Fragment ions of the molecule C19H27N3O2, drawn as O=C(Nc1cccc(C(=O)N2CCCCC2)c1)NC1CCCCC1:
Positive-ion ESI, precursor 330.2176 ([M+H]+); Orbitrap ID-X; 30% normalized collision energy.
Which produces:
strong (>30%): 248.140 [C13H18N3O2+] 231.113 [C13H15N2O2+] 245.129 [C14H17N2O2+] 330.218 [C19H28N3O2+] 100.112 [C6H14N+]
medium (5-30%): 163.050 [C8H7N2O2+] 146.024 [C8H4NO2+]
